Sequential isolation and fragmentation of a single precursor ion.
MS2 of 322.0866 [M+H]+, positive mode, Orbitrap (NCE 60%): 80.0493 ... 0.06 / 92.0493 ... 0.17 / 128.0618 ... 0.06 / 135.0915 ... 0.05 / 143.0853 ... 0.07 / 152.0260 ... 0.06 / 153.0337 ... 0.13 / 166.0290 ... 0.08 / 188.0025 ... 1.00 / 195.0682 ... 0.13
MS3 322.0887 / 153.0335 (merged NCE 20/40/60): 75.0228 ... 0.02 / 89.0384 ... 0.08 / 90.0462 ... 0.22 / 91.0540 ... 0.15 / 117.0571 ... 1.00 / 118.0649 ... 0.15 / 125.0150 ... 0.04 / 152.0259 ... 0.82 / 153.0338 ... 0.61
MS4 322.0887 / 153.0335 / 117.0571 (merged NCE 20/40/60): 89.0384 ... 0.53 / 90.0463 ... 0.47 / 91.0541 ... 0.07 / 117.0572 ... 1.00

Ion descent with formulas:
C16H18Cl2N3+, minus C8H10ClN2 gives C8H8ClN+, minus ClH gives C8H7N+
Anyone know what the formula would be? C16H17Cl2N3
Deduced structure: Clc1cccc(N2CCN(Cc3ccncc3)CC2)c1Cl
Identify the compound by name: 1-(2,3-dichlorophenyl)-4-[(pyridin-4-yl)methyl]piperazine
